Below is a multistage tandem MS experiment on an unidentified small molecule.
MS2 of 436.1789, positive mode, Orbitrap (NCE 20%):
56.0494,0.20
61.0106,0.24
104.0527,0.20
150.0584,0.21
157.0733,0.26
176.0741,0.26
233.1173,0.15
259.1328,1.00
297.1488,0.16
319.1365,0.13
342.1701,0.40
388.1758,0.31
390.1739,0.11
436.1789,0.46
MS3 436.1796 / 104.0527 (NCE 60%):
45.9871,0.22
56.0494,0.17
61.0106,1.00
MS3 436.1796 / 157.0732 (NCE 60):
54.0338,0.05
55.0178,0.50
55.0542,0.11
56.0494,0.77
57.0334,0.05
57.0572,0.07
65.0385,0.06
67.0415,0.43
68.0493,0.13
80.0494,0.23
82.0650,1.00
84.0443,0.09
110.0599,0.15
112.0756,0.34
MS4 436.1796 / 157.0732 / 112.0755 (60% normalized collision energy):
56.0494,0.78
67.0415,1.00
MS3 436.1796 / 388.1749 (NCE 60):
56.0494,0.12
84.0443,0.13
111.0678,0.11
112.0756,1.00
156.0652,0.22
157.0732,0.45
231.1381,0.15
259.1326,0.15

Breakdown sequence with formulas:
C22H30NO6S+, minus C18H20O6 gives C4H10NS+
C22H30NO6S+, minus C15H19O3S gives C7H11NO3+, minus CHO2 gives C6H10NO+
C22H30NO6S+, minus CH4S gives C21H26NO6+
ADDUCT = [M+H]+
FORMULA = C22H29NO6S
SMILES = CCCCc1cc(=O)oc2c(C)c(OC(C)C(=O)NC(CCSC)C(=O)O)ccc12
NAME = EiM07-16990
